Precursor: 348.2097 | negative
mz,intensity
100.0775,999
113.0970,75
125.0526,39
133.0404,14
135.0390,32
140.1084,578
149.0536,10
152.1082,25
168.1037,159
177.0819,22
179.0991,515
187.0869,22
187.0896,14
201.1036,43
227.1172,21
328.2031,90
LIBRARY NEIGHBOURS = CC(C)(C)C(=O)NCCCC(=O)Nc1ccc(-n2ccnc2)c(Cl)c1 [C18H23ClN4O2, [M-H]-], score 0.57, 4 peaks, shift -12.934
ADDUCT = [M-H]-
NEUTRAL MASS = 349.2166
CANDIDATE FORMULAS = C19H28FN3O2 (+1.2 ppm), C17H33FNO3P (-3.5 ppm), C14H31N5O3S (+6.3 ppm), C16H32FN3O2S (-8.4 ppm), C17H36NO2PS (-9.9 ppm); 21 CHNOPSFCl formulas within 10 ppm
FORMULA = C19H28FN3O2
FRAGMENTS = 328.2031 C19H26N3O2-, 179.0991 C10H12FN2-, 168.1037 C9H14NO2-, 140.1084 C8H14NO-, 100.0775 C5H10NO-
RDBE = 7
SMILES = CC(C)(C)C(=O)NCCCC(=O)Nc1c(F)cccc1N1CCCC1
NAME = 4-(2,2-dimethylpropanamido)-N-[2-fluoro-6-(pyrrolidin-1-yl)phenyl]butanamide
INSTRUMENT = Bruker timsTOF Pro 2
COLLISION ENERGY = 40 eV
CCS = 186.0
